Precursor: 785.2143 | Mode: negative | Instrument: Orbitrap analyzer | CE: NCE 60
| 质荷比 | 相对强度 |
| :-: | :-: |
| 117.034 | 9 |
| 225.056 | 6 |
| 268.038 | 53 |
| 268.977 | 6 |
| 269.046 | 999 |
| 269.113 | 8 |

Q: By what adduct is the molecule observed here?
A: [M+HCOO]-
Q: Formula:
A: C33H40O19
Q: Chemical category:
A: Flavonoids
Q: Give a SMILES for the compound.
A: CC1OC(OC2C(Oc3cc(O)c4c(=O)cc(-c5ccc(O)cc5)oc4c3)OC(COC3OC(CO)C(O)C(O)C3O)C(O)C2O)C(O)C(O)C1O
